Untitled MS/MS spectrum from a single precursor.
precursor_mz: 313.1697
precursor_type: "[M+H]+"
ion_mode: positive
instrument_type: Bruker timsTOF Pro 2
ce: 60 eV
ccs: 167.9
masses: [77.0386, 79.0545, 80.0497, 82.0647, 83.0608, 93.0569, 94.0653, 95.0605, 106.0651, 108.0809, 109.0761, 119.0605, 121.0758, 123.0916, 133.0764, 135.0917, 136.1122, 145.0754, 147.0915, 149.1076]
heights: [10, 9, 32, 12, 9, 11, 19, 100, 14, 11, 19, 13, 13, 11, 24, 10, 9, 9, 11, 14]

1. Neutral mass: 312.1620
2. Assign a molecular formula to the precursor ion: C14H25N4O2S+
3. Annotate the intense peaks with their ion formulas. 149.1076 C9H13N2+; 133.0764 C8H9N2+; 119.0605 C7H7N2+; 109.0761 C6H9N2+; 106.0651 C7H8N+; 95.0605 C5H7N2+; 94.0653 C6H8N+; 80.0497 C5H6N+
4. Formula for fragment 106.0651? C7H8N+
5. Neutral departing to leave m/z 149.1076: C5H12N2O2S
6. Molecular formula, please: C14H24N4O2S
7. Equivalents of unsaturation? 5
8. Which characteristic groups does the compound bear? tertiary amine; sulfonamide; piperidine; pyrazole
9. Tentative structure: Cn1nccc1C1C(CNS(C)(=O)=O)CCCN1C1CC1
